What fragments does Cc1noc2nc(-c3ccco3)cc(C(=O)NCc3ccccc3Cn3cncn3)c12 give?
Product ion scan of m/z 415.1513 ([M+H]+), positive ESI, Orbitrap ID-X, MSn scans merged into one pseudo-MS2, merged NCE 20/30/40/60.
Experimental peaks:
tall [above 30% of base peak]: m/z 106.0287 / 199.0502 / 227.0451 / 346.1182
medium [5-30%]: m/z 78.0337 / 118.0650 / 128.0368 / 172.0869
